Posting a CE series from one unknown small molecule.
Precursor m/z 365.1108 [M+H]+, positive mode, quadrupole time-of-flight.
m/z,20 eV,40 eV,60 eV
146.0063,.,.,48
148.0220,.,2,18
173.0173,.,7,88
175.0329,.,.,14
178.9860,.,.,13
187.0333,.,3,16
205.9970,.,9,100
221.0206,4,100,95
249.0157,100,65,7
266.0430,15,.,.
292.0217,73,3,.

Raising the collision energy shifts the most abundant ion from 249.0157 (C11H9N2OS2+) to 205.9970 (C9H6N2S2+).
{"fragments": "292.0217 C12H10N3O2S2+, 266.0430 C11H12N3OS2+, 249.0157 C11H9N2OS2+, 221.0206 C10H9N2S2+, 205.9970 C9H6N2S2+, 178.9860 C8H5NS2+, 175.0329 C9H7N2S+, 173.0173 C9H5N2S+", "formula": "C16H20N4O2S2", "smiles": "CC(C)(C)NC(=O)NC(=O)CSc1ncnc2sc3c(c12)CCC3"}
